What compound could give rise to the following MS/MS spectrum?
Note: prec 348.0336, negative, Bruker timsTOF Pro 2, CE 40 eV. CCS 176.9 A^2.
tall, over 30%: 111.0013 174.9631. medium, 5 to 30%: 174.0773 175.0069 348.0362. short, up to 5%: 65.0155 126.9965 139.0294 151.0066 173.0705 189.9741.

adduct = [M-H]-
fragments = 189.9741 C6H5ClNO2S-, 174.9631 C6H4ClO2S-, 174.0773 C8H8N5-, 111.0013 C6H4Cl-
formula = C14H12ClN5O2S
rdbe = 11
smiles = c1(S(=O)(=O)Nc2ccnn2-c2ccc(C)nn2)cccc(Cl)c1
